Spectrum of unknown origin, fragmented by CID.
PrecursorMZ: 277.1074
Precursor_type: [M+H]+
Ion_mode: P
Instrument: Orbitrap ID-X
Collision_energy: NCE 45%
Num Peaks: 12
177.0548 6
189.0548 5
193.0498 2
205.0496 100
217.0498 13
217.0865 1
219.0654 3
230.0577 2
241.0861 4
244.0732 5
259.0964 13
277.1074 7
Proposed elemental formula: C15H16O5. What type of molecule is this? Benzopyrans / 1-benzopyrans. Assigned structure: Cc1cc(=O)c2c(O)c3c(cc2o1)OC(C(C)(C)O)C3. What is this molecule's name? Visammiol.
